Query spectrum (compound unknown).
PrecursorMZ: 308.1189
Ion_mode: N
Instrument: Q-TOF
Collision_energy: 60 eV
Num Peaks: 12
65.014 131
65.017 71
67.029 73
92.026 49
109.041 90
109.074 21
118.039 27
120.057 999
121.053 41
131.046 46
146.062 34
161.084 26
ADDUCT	[M-H]-
FORMULA	C13H19N5O2S
NAME	N-(6-ethyl-2-methylpyrimidin-4-yl)-1-(propan-2-yl)-1H-imidazole-4-sulfonamide
SMILES	O=S(=O)(Nc1cc(CC)nc(C)n1)c1cn(C(C)C)cn1
